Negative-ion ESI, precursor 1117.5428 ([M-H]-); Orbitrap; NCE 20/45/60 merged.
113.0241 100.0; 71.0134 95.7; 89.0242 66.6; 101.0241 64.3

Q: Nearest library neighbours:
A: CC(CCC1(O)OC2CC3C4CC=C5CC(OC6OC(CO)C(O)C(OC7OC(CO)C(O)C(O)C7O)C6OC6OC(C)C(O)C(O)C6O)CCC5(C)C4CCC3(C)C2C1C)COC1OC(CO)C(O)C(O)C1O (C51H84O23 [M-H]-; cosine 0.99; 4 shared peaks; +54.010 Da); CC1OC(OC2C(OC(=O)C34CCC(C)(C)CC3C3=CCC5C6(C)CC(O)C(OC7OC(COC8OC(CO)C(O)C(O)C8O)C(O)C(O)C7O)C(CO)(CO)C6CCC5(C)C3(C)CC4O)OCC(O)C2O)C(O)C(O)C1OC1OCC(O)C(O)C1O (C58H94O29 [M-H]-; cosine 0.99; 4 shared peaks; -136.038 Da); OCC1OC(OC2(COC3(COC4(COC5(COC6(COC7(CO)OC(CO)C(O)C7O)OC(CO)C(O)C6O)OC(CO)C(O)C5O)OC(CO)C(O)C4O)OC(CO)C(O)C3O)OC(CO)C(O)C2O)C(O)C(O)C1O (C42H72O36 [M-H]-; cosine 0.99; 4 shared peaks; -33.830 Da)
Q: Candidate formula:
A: C54H86O24
Q: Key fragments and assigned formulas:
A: 113.0241 C5H5O3-, 101.0241 C4H5O3-, 89.0242 C3H5O3-, 71.0134 C3H3O2-
Q: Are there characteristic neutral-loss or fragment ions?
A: 113.0241 = hexuronic-acid or hexose ring fragment
Q: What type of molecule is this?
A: Prenol lipids / Terpene glycosides
Q: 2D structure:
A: CC1(C)CCC2(C(=O)OC3OC(CO)C(O)C(O)C3O)CCC3(C)C(=CCC4C5(C)CCC(OC6OC(C(=O)O)C(OC7OC(CO)C(O)C(O)C7O)C(OC7OC(CO)C(O)C(O)C7O)C6O)C(C)(C)C5CCC43C)C2C1
